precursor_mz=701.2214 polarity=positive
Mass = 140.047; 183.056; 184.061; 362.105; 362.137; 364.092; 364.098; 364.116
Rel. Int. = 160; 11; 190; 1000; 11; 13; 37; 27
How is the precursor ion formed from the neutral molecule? [2M+Na]+
Molecular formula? C17H17N5OS
What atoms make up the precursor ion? C34H34N10NaO2S2+
Deduced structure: Cn1cc(-c2nc(CN3c4ccccc4CC3C(N)=O)cs2)cn1
Which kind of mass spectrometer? Bruker timsTOF Pro 2
Which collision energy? 60 eV
CCS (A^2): 239.3
